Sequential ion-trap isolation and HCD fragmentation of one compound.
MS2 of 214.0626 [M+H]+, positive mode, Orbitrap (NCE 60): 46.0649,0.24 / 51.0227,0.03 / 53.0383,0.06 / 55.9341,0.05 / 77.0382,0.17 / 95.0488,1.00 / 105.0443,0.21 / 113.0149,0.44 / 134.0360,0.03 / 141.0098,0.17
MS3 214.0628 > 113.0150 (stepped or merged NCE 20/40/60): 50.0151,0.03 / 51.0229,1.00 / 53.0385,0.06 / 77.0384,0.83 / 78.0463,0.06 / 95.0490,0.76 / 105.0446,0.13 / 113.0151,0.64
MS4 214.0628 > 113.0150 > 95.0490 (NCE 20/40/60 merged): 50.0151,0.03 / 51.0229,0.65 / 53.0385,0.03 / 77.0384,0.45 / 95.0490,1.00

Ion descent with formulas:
C10H13ClNO2+ -(C4H7NO2)-> C6H6Cl+
Which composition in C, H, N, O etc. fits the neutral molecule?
C10H12ClNO2
SMILES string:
OC(=O)C(c1ccc(Cl)cc1)N(C)C
